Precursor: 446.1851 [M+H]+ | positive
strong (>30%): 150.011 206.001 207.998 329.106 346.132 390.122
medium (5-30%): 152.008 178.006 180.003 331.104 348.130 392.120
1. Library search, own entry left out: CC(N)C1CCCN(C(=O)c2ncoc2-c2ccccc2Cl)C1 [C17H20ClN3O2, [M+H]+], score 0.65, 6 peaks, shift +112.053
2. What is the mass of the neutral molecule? 445.1768
3. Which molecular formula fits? C23H28ClN3O4
4. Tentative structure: CC(C)(C)OC(=O)NC1CCCC2CN(C(=O)c3ncoc3-c3ccccc3Cl)CC21
5. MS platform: Bruker timsTOF Pro 2
6. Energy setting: 20/40/60 eV combined
7. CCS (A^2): 199.4
